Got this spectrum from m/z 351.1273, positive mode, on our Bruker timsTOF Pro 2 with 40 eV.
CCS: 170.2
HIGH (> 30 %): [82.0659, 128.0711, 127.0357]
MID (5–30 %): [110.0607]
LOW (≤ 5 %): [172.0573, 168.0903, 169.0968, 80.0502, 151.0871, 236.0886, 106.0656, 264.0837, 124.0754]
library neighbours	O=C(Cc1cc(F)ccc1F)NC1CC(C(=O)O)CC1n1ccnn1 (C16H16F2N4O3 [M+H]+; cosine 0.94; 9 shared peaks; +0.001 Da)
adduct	[M+H]+
formula	C16H16F2N4O3
groups	carboxylic acid, amide, benzene ring, aryl fluoride
smiles	O=C(Cc1cccc(F)c1F)NC1CC(C(=O)O)CC1n1ccnn1
